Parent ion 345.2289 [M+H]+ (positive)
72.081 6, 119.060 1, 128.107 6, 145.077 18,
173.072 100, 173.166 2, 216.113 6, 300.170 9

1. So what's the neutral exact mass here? 344.2212
2. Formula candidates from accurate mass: C19H28N4O2 (+1.2 ppm), C19H36OS2 (+2.5 ppm), C13H30F2N4O4 (-5.5 ppm); 23 CHNOPSFCl formulas within 10 ppm
3. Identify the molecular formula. C19H28N4O2
4. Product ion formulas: 300.170 C17H22N3O2+, 216.113 C12H14N3O+, 173.072 C10H9N2O+, 145.077 C9H9N2+, 128.107 C7H14NO+
5. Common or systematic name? N-[2-(dimethylamino)ethyl]-2-{8-methylimidazo[1,2-a]pyridin-2-yl}-N-[(oxolan-2-yl)methyl]acetamide
6. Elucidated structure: Cc1cccn2cc(CC(=O)N(CCN(C)C)CC3CCCO3)nc12
7. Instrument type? Bruker timsTOF Pro 2
8. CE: 40 eV
9. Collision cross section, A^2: 179.9
